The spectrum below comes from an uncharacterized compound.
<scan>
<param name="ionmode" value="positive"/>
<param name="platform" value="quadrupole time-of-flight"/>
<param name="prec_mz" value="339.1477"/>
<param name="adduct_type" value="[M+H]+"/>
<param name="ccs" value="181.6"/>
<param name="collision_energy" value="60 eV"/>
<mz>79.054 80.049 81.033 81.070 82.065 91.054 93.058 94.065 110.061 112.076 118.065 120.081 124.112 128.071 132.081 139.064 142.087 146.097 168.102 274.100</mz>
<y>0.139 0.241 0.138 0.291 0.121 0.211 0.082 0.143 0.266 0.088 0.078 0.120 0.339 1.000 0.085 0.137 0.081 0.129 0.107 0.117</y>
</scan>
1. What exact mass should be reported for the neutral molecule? 338.1397
2. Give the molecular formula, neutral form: C17H23ClN2O3
3. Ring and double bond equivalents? 7
4. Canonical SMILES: O=C1NCC(O)CC12CCN(CCOc1cccc(Cl)c1)CC2
5. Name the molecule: 9-[2-(3-chlorophenoxy)ethyl]-4-hydroxy-2,9-diazaspiro[5.5]undecan-1-one
